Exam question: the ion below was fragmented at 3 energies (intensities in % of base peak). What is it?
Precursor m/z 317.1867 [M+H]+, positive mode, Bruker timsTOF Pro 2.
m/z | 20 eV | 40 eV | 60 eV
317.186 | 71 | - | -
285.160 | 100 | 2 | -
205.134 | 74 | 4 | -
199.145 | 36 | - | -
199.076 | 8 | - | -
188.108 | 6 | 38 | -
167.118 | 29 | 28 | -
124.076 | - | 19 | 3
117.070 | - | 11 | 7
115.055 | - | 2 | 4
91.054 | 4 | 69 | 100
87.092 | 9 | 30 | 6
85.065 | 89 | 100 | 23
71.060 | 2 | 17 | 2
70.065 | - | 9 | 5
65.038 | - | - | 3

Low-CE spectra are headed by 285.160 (C17H21N2O2+); high-CE spectra are headed by 91.054 (C7H7+).
Question: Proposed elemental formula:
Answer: C18H24N2O3
Question: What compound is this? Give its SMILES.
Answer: COC1(C(=O)N2CCN(C(=O)Cc3ccccc3)CC2)CCC1
